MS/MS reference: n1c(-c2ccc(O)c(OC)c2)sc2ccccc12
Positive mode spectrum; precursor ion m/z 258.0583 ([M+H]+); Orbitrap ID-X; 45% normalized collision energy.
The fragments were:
**moderate [5-30%]** 186.0374, 187.0452, 198.0374 [C12H8NS+], 214.0325 [C12H8NOS+], 215.0402 [C12H9NOS+], 226.0324 [C13H8NOS+], 258.0587 [C14H12NO2S+]
**major [>30%]** 243.0352 [C13H9NO2S+]
